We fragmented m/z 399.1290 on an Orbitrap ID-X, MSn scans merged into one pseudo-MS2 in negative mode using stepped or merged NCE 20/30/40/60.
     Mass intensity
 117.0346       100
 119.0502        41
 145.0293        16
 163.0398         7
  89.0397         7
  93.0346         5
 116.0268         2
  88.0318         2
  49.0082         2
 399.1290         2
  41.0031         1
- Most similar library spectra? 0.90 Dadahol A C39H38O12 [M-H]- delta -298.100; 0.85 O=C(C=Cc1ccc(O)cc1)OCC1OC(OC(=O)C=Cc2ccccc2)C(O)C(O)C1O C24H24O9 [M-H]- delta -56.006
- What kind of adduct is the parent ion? [M-H]-
- Neutral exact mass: 400.1369
- Formula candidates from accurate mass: C18H24O10 (-1.7 ppm), C21H22FN2O3P (+2.7 ppm), C12H20ClF3N8O2 (+3.2 ppm); 77 CHNOPSFCl formulas within 5 ppm
- Give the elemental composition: C18H24O10
- Main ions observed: 145.0293 C9H5O2-; 119.0502 C8H7O-; 117.0346 C8H5O-
- Which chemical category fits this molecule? Lipids and lipid-like molecules > Glycerolipids
- Title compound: Regaloside H
- Translate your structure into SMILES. O=C(C=Cc1ccc(O)cc1)OC(CO)COC1OC(CO)C(O)C(O)C1O
- Occurrence, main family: Liliaceae
